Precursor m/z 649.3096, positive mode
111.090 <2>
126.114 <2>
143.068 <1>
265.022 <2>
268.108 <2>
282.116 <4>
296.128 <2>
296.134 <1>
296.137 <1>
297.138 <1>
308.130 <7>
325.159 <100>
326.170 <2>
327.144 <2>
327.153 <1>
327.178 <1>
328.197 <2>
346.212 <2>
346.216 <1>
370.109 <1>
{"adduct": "[2M+H]+", "formula": "C16H24N2O3S", "smiles": "CS(=O)(=O)c1cccc(OCCN2CCCC3CNCC32)c1", "name": "(4aS,7aS)-1-[2-(3-methanesulfonylphenoxy)ethyl]-octahydro-1H-pyrrolo[3,4-b]pyridine", "instrument": "Bruker timsTOF Pro 2", "collision_energy": "60 eV", "ccs": "236.6"}
